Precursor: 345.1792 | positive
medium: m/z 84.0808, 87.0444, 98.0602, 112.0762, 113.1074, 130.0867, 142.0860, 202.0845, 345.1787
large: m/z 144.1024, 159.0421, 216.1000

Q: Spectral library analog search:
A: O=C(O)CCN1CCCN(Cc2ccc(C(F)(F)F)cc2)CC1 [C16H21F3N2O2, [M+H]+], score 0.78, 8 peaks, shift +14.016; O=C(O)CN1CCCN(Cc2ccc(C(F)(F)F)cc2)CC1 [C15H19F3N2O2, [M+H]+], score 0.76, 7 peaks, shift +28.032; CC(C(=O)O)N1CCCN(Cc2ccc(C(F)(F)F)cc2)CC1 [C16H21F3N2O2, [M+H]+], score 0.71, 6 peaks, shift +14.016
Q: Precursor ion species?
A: [M+H]+
Q: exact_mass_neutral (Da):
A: 344.1712
Q: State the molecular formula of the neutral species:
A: C17H23F3N2O2
Q: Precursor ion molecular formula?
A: C17H24F3N2O2+
Q: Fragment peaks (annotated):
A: 216.1000 C11H13F3N+, 202.0845 C10H11F3N+, 159.0421 C8H6F3+, 144.1024 C7H14NO2+, 87.0444 C4H7O2+
Q: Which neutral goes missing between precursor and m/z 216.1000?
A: C6H11NO2
Q: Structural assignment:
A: O=C(O)CCCN1CCCN(Cc2ccc(C(F)(F)F)cc2)CC1
Q: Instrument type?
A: Bruker timsTOF Pro 2
Q: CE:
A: 40 eV
Q: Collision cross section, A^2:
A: 177.4
